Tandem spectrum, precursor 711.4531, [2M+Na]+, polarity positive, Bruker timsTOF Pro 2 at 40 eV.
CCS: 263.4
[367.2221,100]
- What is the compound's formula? C18H28N6O
- Any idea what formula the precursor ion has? C36H56N12NaO2+
- Annotate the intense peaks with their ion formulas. 367.2221 C18H28N6NaO+
